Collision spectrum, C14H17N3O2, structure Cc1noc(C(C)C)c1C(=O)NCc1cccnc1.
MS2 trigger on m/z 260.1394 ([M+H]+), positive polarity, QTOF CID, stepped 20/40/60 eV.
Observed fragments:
high [>30%] at m/z 260.1398 [C14H18N3O2+].
mid [5-30%] at m/z 93.0575 [C6H7N+] 152.0711 [C8H10NO2+] 135.0557 [C7H7N2O+] 92.0497 [C6H6N+] 82.0288 [C4H4NO+] 107.0609 [C6H7N2+].
low [<5%] at m/z 80.0495 [C5H6N+].
CCS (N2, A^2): 170.0
